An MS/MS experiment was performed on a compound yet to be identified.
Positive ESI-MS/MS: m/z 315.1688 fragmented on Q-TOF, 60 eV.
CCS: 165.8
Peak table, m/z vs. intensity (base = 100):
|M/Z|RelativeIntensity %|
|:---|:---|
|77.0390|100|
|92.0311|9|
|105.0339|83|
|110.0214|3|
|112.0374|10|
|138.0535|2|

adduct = [M+H]+
formula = C16H21F3N2O
smiles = O=C(NCCC1CCN(CC(F)(F)F)CC1)c1ccccc1
